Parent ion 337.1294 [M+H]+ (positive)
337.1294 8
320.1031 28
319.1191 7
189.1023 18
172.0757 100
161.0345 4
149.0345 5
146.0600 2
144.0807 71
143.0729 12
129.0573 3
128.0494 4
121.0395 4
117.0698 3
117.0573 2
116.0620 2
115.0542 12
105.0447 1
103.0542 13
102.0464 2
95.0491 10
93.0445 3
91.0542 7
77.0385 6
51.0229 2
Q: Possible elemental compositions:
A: C18H16N4O3 (-0.3 ppm), C10H18ClFN8O2 (-1.2 ppm), C15H20ClF3N2O (+1.5 ppm), C12H22Cl2N6O (-3.2 ppm); 34 CHNOPSFCl formulas within 5 ppm
Q: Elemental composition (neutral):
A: C18H16N4O3
Q: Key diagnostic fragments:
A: 77.0385 = phenyl
Q: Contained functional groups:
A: amide; benzene ring; pyridine
Q: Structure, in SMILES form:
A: c1(CNC(=O)c2cccnc2C(N)=O)cc2ccccc2n(C)c1=O
Q: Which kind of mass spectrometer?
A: Orbitrap ID-X, MSn scans merged into one pseudo-MS2
Q: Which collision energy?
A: NCE 15/20/40/60 merged
